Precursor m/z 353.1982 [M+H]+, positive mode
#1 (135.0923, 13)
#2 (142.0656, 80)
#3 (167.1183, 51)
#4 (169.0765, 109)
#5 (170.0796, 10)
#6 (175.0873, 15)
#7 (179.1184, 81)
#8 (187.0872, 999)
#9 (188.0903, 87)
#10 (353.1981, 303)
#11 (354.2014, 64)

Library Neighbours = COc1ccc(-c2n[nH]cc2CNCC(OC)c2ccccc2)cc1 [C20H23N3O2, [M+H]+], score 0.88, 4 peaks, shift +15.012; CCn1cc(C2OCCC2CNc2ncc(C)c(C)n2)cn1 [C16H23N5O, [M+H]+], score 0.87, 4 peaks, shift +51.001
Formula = C20H24N4O2
Rdbe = 11
Smiles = n1cc(C2OCCCC2CNc2nc3ccccc3cc2CO)cn1C
Instrument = Bruker timsTOF Pro 2
Collision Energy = 20 eV
Ccs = 185.1
